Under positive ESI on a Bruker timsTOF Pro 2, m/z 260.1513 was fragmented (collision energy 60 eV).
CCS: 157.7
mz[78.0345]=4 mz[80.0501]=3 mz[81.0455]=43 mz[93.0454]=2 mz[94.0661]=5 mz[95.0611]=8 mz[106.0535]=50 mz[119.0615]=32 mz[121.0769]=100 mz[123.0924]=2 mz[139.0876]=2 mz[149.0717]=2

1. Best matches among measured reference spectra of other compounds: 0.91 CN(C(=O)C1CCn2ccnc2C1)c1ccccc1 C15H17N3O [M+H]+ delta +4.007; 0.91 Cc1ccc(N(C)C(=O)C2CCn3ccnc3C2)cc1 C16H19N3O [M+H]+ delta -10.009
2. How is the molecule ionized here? [M+H]+
3. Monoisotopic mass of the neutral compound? 259.1433
4. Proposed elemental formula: C13H17N5O
5. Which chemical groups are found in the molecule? amide; imidazole
6. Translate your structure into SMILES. CN(Cc1ncc[nH]1)C(=O)C1CCCc2nccn21
